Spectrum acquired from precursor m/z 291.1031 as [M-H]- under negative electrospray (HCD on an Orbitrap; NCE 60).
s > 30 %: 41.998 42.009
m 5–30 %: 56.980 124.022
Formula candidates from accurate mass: C12H16N6OS (-0.9 ppm), C9H14F2N6O3 (+2.8 ppm), C6H19Cl2FN8 (+3.4 ppm), C11H20N2O5S (+3.7 ppm), C9H17FN6O2S (-4.8 ppm); 18 CHNOPSFCl formulas within 5 ppm. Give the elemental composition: C12H16N6OS. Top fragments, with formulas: 124.022 C6H6NS-, 41.998 CNO-. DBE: 8. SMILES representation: C1(c2nc(C(=O)NC(c3nn[nH]n3)C(C)C)cs2)CC1.
